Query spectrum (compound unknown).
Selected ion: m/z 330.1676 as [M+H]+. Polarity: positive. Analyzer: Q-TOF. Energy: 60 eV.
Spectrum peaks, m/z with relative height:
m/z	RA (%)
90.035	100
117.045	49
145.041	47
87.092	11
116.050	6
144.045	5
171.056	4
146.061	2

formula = C15H19N7O2
smiles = CCNC(=O)N1CCN(C(=O)c2ccccc2-n2cnnn2)CC1
name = N-ethyl-4-[2-(1H-1,2,3,4-tetrazol-1-yl)benzoyl]piperazine-1-carboxamide
